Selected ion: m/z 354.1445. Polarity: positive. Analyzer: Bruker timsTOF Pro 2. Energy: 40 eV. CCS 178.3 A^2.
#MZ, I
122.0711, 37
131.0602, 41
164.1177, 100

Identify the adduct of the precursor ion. [M+K]+
Which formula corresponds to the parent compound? C15H21N7O
Annotate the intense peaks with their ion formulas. 164.1177 C9H14N3+; 131.0602 C8H7N2+; 122.0711 C6H8N3+
Annotated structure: Cc1nnc2n1CC(C(=O)Nc1cccnc1N(C)C)N(C)C2
